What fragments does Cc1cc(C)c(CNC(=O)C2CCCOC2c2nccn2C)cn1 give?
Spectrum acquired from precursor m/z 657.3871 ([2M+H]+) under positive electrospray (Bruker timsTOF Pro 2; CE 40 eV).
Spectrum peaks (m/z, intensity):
329.198; 100% / 167.118; 11% /
193.099; 9%
CCS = 244.0
